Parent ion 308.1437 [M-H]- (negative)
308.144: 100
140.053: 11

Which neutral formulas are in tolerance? C15H23N3O2S (-0.4 ppm), C13H25FNO4P (+1.5 ppm), C15H20F5N (-2.0 ppm), C8H23N9S2 (-2.6 ppm), C17H24ClNO2 (+4.6 ppm); 13 CHNOPSFCl formulas within 5 ppm
What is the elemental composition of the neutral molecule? C15H23N3O2S
Canonical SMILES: CC(NC(=O)C1CCCC(=O)N1)c1nc(C(C)(C)C)cs1
MS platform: Orbitrap ID-X
Collision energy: 20% (normalized)
